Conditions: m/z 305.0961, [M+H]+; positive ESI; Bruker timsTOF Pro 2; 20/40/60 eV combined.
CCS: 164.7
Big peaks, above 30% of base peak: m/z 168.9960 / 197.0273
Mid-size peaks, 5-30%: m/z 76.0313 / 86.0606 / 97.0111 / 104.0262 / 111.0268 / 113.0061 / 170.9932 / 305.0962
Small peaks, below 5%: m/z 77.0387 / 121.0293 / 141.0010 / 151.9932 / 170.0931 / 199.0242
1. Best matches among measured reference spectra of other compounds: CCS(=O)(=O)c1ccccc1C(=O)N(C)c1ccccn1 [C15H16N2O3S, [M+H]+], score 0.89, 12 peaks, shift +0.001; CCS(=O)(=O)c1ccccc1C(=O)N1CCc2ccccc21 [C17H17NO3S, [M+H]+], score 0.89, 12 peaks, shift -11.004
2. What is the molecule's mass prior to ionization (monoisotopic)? 304.0882
3. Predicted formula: C15H16N2O3S
4. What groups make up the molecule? amide, sulfone, benzene ring, pyridine
5. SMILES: CCS(=O)(=O)c1ccccc1C(=O)Nc1cccc(C)n1
6. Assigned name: 2-(ethanesulfonyl)-N-(6-methylpyridin-2-yl)benzamide
